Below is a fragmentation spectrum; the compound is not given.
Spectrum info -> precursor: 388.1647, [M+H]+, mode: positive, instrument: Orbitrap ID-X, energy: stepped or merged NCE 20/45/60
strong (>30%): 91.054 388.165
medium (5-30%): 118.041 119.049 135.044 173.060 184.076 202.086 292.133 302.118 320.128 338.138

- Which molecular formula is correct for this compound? C23H21N3O3
- Give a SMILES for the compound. O=C1OC2(CCCN(C(=O)c3ccc(Cn4ccnc4)cc3)C2)c2ccccc21
